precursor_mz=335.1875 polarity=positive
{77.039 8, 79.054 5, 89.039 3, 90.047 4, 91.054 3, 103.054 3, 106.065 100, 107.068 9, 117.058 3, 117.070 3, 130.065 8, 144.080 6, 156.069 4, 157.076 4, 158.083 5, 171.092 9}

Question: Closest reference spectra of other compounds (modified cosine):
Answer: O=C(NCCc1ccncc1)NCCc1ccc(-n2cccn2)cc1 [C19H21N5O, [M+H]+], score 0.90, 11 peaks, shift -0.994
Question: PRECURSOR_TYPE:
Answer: [M+H]+
Question: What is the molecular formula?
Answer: C20H22N4O
Question: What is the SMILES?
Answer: CC(=O)Nc1ccc(CNCCc2ccc(-n3cccn3)cc2)cc1
Question: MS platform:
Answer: Bruker timsTOF Pro 2
Question: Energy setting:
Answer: 60 eV
Question: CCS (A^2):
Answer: 173.1
